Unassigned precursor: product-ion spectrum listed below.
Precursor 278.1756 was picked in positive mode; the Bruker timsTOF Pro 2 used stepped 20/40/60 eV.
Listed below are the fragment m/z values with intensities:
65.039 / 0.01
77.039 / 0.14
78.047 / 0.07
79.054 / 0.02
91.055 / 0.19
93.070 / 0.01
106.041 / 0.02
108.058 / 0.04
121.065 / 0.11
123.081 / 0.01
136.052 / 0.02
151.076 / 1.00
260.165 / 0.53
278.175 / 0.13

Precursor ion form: [M+H]+
Best-matching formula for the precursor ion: C16H24NO3+
Peak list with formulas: 260.165 C16H22NO2+; 151.076 C9H11O2+; 121.065 C8H9O+; 91.055 C7H7+; 77.039 C6H5+
Fragment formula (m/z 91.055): C7H7+
Based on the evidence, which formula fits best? C16H23NO3
Sum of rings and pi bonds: 6
Please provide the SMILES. COc1cc(CN2CCC(O)(C3CC3)C2)cc(OC)c1
